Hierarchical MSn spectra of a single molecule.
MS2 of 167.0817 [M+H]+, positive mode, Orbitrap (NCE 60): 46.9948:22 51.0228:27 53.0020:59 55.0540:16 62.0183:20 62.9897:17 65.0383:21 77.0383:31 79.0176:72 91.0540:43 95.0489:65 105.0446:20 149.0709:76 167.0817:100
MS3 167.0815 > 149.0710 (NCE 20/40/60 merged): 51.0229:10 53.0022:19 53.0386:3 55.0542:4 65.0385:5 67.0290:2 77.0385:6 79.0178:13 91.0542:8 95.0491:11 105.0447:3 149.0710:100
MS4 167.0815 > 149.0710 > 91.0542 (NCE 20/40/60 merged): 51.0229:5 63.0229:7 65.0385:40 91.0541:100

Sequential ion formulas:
C8H11N2O2+ -(H2O)-> C8H9N2O+ -(CH2N2O)-> C7H7+
formula	C8H10N2O2
name	4,5,6,7-Tetrahydropyrazolo[1,5-a]pyridine-2-carboxylic acid
smiles	C(=O)(O)c1cc2n(n1)CCCC2
